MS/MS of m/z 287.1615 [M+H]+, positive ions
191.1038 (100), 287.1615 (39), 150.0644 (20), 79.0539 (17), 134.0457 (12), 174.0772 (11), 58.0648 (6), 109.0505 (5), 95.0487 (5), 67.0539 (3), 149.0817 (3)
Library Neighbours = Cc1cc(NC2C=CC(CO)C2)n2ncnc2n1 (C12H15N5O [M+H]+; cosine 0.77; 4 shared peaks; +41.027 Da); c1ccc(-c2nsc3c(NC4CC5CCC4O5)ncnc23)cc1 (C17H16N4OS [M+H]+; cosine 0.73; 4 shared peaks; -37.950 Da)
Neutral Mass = 286.1542
Candidate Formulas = C14H18N6O (+0.1 ppm), C19H20F2 (+3.2 ppm), C9H18F4N6 (+4.6 ppm), C13H22N2O5 (+4.7 ppm), C13H22F4O2 (-4.8 ppm); 9 CHNOPSFCl formulas within 5 ppm
Formula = C14H18N6O
Precursor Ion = C14H19N6O+
Fragments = 191.1038 C8H11N6+, 174.0772 C8H8N5+, 150.0644 C5H6N6+, 134.0457 C5H4N5+, 95.0487 C6H7O+, 79.0539 C6H7+, 58.0648 C3H8N+
Class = Nucleosides, nucleotides, and analogues > Nucleoside and nucleotide analogues > Cyclopentyl nucleosides
Smiles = Nc1nc(NC2CC2)c2ncn(C3C=CC(CO)C3)c2n1
Name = abacavir
Instrument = Orbitrap ID-X
Collision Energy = NCE 20/30/60 merged
